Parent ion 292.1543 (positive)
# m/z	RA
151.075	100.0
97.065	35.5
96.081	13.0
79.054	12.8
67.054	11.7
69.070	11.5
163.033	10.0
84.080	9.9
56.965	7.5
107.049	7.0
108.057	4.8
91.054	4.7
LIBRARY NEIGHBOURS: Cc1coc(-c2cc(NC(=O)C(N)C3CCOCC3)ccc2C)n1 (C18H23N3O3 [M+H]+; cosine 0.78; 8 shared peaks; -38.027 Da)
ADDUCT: [M+H-H2O]+
FORMULA: C16H23NO5
SMILES: COc1ccc(CC(=O)NCC2(O)CCOCC2)cc1OC
INSTRUMENT: Orbitrap ID-X
COLLISION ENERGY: 60% (normalized)
